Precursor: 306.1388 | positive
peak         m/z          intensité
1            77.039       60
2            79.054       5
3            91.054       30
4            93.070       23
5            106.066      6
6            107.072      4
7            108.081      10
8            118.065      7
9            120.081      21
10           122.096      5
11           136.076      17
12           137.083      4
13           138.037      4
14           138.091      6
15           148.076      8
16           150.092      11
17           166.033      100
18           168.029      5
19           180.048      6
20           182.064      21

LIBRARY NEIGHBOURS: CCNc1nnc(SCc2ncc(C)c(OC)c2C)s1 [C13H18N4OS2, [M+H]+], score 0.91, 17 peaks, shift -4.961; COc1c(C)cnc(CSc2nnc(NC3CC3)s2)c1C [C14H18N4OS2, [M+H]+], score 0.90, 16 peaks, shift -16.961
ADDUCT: [M+H]+
FORMULA: C14H19N5OS
PRECURSOR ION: C14H20N5OS+
SMILES: C=CCn1c(N)nnc1SCc1ncc(C)c(OC)c1C
INSTRUMENT: Bruker timsTOF Pro 2
COLLISION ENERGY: 60 eV
CCS: 170.1
